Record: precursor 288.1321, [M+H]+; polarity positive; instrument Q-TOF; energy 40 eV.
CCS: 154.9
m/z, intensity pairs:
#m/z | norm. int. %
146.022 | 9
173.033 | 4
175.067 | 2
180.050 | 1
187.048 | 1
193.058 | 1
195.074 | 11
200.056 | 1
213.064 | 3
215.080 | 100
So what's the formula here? C13H16F3N3O. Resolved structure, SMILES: c1ccc(N2CCCC2C(=O)N(C)C)nc1C(F)(F)F.
